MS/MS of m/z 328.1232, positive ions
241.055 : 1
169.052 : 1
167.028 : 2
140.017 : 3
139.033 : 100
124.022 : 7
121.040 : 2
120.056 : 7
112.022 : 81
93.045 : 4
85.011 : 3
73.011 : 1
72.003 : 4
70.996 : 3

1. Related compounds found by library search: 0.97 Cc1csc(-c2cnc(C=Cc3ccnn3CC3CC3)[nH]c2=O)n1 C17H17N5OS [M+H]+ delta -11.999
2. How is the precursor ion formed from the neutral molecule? [M+H]+
3. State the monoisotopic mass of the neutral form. 327.1154
4. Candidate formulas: C16H17N5OS (+1.7 ppm), C14H19FN3O3P (+3.4 ppm), C21H14FN3 (-3.8 ppm), C8H13F4N9O (-6.1 ppm), C12H19F2NO7 (+9.1 ppm); 50 CHNOPSFCl formulas within 10 ppm
5. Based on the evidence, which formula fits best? C16H17N5OS
6. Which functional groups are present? pyrazole; thiazole; pyrimidine
7. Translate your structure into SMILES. Cc1csc(-c2cnc(C=Cc3ccnn3C(C)C)[nH]c2=O)n1
8. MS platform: Bruker timsTOF Pro 2
9. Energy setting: 60 eV
10. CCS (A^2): 185.0
